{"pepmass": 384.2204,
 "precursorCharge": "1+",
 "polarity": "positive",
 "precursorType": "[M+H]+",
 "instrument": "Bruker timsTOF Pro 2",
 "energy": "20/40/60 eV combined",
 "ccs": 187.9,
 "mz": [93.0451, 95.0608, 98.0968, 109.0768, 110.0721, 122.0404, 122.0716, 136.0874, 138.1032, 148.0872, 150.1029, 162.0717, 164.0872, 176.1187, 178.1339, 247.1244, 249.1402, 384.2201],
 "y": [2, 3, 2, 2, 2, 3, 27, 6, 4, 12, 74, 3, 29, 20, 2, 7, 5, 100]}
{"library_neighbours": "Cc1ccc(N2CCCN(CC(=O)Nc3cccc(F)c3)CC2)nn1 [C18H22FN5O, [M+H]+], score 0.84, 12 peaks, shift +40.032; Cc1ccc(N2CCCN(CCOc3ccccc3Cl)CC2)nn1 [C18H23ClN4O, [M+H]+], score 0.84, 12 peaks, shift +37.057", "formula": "C21H26FN5O", "precursor_ion": "C21H27FN5O+", "fragments": "249.1402 C14H18FN2O+, 247.1244 C14H16FN2O+, 176.1187 C10H14N3+, 164.0872 C10H11FN+, 150.1029 C8H12N3+, 148.0872 C8H10N3+, 136.0874 C7H10N3+, 122.0716 C6H8N3+", "rdbe": "11", "smiles": "Cc1ccc(N2CCCN(C3CCCN(c4ccccc4F)C3=O)CC2)nn1"}
